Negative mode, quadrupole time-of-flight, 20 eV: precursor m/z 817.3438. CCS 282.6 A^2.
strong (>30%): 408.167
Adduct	[2M-H]-
Neutral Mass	409.1750
Formula	C21H23N5O4
